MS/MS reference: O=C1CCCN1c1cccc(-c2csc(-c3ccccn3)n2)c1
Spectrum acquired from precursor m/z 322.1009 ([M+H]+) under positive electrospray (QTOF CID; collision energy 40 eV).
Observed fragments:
m=118.0660 i=0.04 C8H8N+
m=130.0656 i=0.04 C9H8N+
m=150.0376 i=0.03
m=156.0816 i=0.09
m=157.0885 i=0.08
m=162.0382 i=0.17 C9H8NS+
m=167.0738 i=0.05
m=174.0922 i=0.11
m=185.0840 i=0.10
m=190.0693 i=0.05
m=200.0536 i=0.06 C12H10NS+
m=218.0643 i=0.36
m=254.0753 i=0.10 C14H12N3S+
m=266.0754 i=0.07 C15H12N3S+
m=304.0902 i=0.06 C18H14N3S+
m=322.1012 i=1.00 C18H16N3OS+
